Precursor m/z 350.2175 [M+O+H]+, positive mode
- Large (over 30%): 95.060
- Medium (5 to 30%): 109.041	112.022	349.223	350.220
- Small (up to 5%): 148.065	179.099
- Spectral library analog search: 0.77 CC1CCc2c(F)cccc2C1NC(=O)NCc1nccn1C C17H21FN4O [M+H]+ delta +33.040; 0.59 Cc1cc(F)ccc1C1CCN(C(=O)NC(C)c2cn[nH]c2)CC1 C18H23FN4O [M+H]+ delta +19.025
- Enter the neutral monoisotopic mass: 333.2165
- Molecular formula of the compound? C17H27N5O2
- Candidate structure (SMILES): CNC(=O)C1(C(=O)N2CCCN(Cc3cnn(C)c3)CC2)CCC1
- MS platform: Bruker timsTOF Pro 2
- Collision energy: stepped 20/40/60 eV
- Collision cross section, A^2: 183.0
